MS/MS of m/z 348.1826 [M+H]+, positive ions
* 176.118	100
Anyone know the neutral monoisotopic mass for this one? 347.1746. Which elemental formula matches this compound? C20H21N5O. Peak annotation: 176.118 C10H14N3+. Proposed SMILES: c1ccc(-c2cc(OCC3CCN(c4cnccn4)CC3)ncn2)cc1. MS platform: Orbitrap ID-X. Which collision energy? NCE 20%.
